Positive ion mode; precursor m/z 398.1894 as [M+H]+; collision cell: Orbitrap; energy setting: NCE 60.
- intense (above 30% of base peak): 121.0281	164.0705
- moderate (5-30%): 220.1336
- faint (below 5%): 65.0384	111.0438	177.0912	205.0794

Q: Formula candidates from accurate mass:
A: C22H27N3O2S (-0.7 ppm), C24H28ClNO2 (+3.2 ppm), C15H29F5NO3P (+4.0 ppm), C19H25F6NO (-4.8 ppm); 44 CHNOPSFCl formulas within 5 ppm
Q: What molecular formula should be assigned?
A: C22H27N3O2S
Q: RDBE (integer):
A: 11
Q: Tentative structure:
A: CCCCOc1ccc(C(=O)NCCn2nc(C)c(-c3ccsc3)c2C)cc1
